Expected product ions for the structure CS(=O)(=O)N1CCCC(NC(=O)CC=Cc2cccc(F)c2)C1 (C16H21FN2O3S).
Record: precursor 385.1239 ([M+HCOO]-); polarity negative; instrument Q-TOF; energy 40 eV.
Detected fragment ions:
133.0455	5	C9H6F-
135.0613	100	C9H8F-
261.1406	6	C15H18FN2O-
Ion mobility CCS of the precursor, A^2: 191.7
